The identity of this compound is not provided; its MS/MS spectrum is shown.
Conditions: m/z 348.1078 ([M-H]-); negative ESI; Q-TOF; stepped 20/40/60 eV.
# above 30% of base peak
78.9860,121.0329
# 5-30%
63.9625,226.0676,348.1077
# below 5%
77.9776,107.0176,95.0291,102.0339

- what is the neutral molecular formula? C18H20FNO3S
- Annotated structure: CC(C)S(=O)(=O)CC(=O)NC(c1ccccc1)c1cccc(F)c1
